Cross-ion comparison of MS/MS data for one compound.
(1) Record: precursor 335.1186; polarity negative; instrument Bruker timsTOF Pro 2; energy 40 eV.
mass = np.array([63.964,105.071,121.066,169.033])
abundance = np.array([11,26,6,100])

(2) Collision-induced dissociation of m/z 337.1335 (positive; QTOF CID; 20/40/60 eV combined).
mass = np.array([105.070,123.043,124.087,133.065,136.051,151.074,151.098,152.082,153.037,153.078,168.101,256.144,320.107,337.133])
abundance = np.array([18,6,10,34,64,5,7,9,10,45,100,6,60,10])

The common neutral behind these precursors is 336.1259 from 335.1186 as [M-H]-, 336.1262 from 337.1335 as [M+H]+.
Question: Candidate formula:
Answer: C15H20N4O3S
Question: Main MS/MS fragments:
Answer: from the [M+H]+ precursor, 320.107 C15H18N3O3S+; 153.078 C6H9N4O+; 136.051 C6H6N3O+; 124.087 C6H10N3+; 105.070 C8H9+
Question: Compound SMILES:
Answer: Cc1ccc(S(=O)(=O)Nc2c(C(C)C)n[nH]c2C(N)=O)cc1C
